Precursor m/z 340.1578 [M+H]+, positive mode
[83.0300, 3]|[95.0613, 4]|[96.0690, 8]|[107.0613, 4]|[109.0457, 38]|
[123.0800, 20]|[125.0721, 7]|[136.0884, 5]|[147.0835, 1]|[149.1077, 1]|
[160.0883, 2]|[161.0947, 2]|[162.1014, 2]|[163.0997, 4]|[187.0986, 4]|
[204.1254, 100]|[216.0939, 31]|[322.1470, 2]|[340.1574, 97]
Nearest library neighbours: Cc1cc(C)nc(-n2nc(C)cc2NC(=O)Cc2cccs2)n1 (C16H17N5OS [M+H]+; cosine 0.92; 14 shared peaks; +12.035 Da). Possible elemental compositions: C17H23ClFN3O (-2.5 ppm), C18H18FN5O (+2.9 ppm), C18H21N5S (-3.7 ppm), C15H22FN5OS (-7.0 ppm), C13H27ClN3O3P (+7.9 ppm); 41 CHNOPSFCl formulas within 10 ppm. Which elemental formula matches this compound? C18H18FN5O. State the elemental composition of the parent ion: C18H19FN5O+. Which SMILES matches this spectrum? Cc1cc(C)nc(-n2nc(C)cc2NC(=O)Cc2cccc(F)c2)n1. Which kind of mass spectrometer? Bruker timsTOF Pro 2. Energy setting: 20/40/60 eV combined. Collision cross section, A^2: 177.8.
